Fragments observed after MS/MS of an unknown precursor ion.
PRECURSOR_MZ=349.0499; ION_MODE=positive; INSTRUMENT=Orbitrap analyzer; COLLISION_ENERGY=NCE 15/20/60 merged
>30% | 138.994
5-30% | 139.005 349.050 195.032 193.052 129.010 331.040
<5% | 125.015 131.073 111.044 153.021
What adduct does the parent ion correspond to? [M+H]+. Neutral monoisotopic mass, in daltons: 348.0432. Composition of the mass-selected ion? C17H15Cl2N2O2+. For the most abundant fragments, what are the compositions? 195.032 C9H8ClN2O+; 193.052 C10H10ClN2+; 138.994 C7H4ClO+. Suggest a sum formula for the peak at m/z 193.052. C10H10ClN2+. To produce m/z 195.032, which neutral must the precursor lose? C8H7ClO. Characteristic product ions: 125.015 = chlorobenzyl. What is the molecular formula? C17H14Cl2N2O2. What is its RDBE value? 11. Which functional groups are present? amide; alcohol; benzene ring; aryl chloride. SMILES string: Clc1ccc(C2(O)CC(C)=NN2C(=O)c2ccccc2Cl)cc1.
